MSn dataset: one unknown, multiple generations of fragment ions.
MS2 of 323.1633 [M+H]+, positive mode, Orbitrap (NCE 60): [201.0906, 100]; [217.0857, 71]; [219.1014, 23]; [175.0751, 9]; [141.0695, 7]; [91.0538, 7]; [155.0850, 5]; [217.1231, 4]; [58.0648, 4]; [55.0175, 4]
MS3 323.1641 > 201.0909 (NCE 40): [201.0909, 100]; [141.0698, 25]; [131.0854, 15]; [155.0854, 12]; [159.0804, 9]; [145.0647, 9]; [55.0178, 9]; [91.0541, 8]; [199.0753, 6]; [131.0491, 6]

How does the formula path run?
C21H23O3+ -(C8H10O)-> C13H13O2+
Question: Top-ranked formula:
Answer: C21H22O3
Question: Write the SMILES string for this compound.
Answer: O=C1CCCC2=C1C(CCc1ccccc1)C1=C(CCCC1=O)O2
